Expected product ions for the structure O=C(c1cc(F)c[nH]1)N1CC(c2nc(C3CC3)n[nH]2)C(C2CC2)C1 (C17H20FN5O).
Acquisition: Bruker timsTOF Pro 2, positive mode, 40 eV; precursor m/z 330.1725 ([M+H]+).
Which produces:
dominant (over 30%): [190.1344 [C11H16N3+]; 219.1610]
intermediate (5 to 30%): [110.0718 [C5H8N3+]; 110.0970 [C7H12N+]; 112.0199 [C5H3FNO+]; 136.0876; 148.0878; 160.0877; 174.1029 [C10H12N3+]; 176.1191; 188.1192; 202.1349]
minor (up to 5%): [122.0719; 123.0795 [C8H11O+]; 124.0874 [C6H10N3+]; 216.1140 [C12H14N3O+]; 245.1404 [C13H17N4O+]]
